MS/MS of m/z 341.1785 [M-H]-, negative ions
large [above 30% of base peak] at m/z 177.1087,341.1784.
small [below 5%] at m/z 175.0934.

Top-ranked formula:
C19H23FN4O
Fragmentation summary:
177.1087 C12H14F-
Structure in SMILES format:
O=C(NCc1nncn1C1CC1)C1(c2cccc(F)c2)CCCCC1
MS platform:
Bruker timsTOF Pro 2
Which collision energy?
20/40/60 eV combined
CCS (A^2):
179.9
